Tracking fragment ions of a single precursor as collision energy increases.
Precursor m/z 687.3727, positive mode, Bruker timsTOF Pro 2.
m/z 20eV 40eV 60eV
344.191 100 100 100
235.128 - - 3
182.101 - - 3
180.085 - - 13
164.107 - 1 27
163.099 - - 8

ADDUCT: [2M+H]+
FRAGMENTS: 344.191 C18H26N5S+, 180.085 C10H14NS+, 164.107 C8H12N4+
FORMULA: C18H25N5S
SMILES: c1sc(C2CCCCC2)nc1CN1CCn2c(nnc2C2CC2)C1
